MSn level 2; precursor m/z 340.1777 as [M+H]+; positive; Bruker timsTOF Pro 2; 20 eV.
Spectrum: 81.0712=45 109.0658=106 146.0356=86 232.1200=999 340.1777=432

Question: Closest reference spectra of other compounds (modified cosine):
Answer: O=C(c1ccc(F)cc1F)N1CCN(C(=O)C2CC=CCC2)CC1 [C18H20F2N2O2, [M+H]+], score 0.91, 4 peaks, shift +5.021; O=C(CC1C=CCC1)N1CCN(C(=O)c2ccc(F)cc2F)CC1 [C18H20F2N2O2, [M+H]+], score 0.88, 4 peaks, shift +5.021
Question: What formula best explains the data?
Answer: C18H21N5O2
Question: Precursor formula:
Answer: C18H22N5O2+
Question: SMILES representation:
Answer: N1(C(=O)c2cnc3cccnn23)CCN(C(=O)C2CC23CCC3)CC1
